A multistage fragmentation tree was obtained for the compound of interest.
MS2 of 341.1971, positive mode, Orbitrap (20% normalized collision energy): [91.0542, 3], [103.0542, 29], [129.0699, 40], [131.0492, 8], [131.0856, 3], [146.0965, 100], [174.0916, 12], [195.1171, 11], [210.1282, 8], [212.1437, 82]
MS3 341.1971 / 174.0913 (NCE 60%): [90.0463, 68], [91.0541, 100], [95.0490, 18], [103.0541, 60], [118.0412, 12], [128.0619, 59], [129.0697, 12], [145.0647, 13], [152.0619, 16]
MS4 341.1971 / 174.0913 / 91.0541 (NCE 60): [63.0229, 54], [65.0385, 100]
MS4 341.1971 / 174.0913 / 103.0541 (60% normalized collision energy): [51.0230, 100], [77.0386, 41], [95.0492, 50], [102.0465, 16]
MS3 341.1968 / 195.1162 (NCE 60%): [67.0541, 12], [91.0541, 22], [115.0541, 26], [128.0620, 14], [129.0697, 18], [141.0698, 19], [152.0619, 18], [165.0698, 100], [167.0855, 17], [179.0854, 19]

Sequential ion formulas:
C19H25N4O2+, minus C8H13N3O gives C11H12NO+, minus C4H5NO gives C7H7+
C19H25N4O2+, minus C8H13N3O gives C11H12NO+, minus C3H5NO gives C8H7+
ADDUCT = [M+H]+
FORMULA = C19H24N4O2
SMILES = O=C(NC1CC1)C(c1ccccc1)n1cc(C2(O)CCCCC2)nn1
